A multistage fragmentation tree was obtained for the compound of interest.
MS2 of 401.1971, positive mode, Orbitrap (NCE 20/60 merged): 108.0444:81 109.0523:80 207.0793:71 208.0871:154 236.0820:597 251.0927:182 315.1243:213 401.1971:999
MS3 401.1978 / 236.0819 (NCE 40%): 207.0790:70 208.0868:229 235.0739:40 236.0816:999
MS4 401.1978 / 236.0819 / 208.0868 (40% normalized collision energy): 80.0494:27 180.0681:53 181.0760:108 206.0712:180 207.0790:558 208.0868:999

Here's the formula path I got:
C24H25N4O2+, minus C10H15NO gives C14H10N3O+, minus CO gives C13H10N3+
Question: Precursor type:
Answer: [M+H]+
Question: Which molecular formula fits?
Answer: C24H24N4O2
Question: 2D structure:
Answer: CCOc1ccc(Nc2nc3ccccc3nc2Nc2ccc(OCC)cc2)cc1
